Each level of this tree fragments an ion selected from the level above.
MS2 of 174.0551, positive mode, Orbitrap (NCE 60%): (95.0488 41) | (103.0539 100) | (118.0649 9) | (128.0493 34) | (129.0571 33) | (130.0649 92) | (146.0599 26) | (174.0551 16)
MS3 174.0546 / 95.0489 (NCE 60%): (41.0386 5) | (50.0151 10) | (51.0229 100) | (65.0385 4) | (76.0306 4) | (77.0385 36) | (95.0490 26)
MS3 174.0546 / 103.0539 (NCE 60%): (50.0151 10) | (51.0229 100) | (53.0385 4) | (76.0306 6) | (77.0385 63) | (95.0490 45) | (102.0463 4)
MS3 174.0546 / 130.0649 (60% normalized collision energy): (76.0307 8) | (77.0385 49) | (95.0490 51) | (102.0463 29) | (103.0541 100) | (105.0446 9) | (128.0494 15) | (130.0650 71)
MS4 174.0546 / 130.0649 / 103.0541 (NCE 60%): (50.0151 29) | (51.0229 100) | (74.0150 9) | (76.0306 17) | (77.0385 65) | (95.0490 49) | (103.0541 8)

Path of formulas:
C10H8NO2+, minus CO2 gives C9H8N+, minus CHN gives C8H7+
- How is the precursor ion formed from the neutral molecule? [M+H]+
- What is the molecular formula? C10H7NO2
- Connectivity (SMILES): O=C(O)c1ccc2cnccc2c1
- Proper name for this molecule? Isoquinoline-6-carboxylic acid
